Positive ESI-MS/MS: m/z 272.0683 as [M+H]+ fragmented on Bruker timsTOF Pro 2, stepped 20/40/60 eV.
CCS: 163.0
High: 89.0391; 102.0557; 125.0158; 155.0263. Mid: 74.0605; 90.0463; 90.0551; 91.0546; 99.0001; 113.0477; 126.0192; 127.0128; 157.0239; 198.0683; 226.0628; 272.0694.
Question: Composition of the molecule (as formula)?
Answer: C12H14ClNO4
Question: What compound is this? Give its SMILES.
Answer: Cc1cc(Cl)ccc1OCC(=O)N(C)CC(=O)O
